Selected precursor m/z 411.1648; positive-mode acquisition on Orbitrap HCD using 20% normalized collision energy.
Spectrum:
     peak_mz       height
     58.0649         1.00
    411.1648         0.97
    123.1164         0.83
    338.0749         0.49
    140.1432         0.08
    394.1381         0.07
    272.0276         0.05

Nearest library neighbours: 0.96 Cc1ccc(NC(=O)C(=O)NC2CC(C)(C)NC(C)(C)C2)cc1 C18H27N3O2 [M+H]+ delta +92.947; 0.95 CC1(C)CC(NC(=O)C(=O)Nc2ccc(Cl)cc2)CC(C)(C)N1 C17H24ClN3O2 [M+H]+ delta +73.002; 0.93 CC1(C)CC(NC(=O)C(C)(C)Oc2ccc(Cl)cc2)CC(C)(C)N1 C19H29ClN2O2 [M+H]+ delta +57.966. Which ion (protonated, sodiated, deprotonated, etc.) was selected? [M+H]+. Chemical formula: C20H31BrN2O2. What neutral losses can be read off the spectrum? H3N (ammonia) to 394.1381. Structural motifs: amide; secondary amine; benzene ring; piperidine; aryl bromide. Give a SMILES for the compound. CC(C)c1ccc(OCC(=O)NC2CC(C)(C)NC(C)(C)C2)c(Br)c1.
